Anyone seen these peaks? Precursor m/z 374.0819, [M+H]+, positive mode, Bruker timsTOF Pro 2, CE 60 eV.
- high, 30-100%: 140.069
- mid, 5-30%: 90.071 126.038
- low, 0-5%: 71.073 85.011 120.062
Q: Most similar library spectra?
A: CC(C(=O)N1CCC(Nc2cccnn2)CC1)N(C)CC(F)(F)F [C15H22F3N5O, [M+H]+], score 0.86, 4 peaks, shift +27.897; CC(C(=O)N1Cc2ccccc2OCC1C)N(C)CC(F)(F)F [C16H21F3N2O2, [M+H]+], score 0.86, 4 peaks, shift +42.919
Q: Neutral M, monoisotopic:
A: 373.0742
Q: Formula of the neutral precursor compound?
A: C12H18F3N3O3S2
Q: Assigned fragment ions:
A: 140.069 C5H9F3N+, 71.073 C4H9N+
Q: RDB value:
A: 4
Q: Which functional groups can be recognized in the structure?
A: amide; tertiary amine; sulfonamide; thiophene; trifluoromethyl
Q: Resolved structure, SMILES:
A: CNS(=O)(=O)c1ccc(CNC(=O)C(C)N(C)CC(F)(F)F)s1
Q: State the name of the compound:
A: 2-[methyl(2,2,2-trifluoroethyl)amino]-N-{[5-(methylsulfamoyl)thiophen-2-yl]methyl}propanamide
